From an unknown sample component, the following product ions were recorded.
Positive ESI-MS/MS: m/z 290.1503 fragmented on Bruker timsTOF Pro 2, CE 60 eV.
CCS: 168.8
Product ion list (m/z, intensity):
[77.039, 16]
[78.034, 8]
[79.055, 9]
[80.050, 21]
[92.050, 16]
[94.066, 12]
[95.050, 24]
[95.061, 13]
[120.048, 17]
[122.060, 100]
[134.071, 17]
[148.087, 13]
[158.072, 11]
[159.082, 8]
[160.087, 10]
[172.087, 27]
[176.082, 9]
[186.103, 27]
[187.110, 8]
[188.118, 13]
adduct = [M+H]+
precursor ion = C15H20N3O3+
fragments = 188.118 C11H14N3+; 186.103 C11H12N3+; 172.087 C10H10N3+; 158.072 C9H8N3+; 148.087 C8H10N3+; 134.071 C7H8N3+; 95.050 C6H7O+; 77.039 C6H5+
formula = C15H19N3O3
rdbe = 8
smiles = COC(=O)C1CCc2nnc(-c3cc(C)oc3C)n2CC1
